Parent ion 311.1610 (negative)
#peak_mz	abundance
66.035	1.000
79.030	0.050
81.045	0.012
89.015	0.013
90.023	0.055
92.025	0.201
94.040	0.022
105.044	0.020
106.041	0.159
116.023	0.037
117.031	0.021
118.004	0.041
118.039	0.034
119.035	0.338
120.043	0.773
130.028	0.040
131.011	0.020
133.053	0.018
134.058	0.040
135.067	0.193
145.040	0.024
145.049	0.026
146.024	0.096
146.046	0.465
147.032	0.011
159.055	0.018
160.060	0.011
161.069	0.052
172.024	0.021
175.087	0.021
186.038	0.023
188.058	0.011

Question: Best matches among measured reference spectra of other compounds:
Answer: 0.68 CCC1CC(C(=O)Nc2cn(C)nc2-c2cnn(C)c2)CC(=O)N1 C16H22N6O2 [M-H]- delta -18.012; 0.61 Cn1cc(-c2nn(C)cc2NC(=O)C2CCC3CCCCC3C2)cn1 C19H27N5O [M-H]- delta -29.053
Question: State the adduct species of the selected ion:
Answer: [M-H]-
Question: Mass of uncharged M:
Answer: 312.1699
Question: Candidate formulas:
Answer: C15H24N2O5 (-0.8 ppm), C15H30ClFOS (-2.3 ppm), C16H20N6O (-5.1 ppm); 29 CHNOPSFCl formulas within 10 ppm
Question: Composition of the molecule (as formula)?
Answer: C16H20N6O
Question: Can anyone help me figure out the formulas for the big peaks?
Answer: 106.041 C5H4N3-; 92.025 C4H2N3-; 66.035 C4H4N-
Question: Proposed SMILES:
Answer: Cn1cc(-c2nn(C)cc2NC(=O)CCCn2cccc2)cn1
Question: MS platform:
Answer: Bruker timsTOF Pro 2
Question: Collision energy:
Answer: 60 eV
Question: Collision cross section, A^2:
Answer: 181.6
